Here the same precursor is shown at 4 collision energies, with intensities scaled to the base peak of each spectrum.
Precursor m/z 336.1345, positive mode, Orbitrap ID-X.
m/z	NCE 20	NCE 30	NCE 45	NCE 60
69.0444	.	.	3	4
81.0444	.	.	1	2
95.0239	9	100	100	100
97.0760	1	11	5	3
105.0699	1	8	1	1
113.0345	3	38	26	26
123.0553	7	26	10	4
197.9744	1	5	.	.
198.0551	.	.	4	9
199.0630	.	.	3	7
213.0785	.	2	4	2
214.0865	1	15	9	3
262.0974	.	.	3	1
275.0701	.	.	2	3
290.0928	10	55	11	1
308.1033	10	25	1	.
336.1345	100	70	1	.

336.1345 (C19H18N3O3+) is most intense at low collision energy but is overtaken by 95.0239 (C4H3N2O+) at high collision energy.
Adduct	[M+H]+
Formula	C19H17N3O3
Smiles	CCn1nccc1C(=O)Nc1cc2oc3ccccc3c2cc1OC
Name	1-ethyl-N-(2-methoxydibenzo[b,d]furan-3-yl)-1H-pyrazole-5-carboxamide
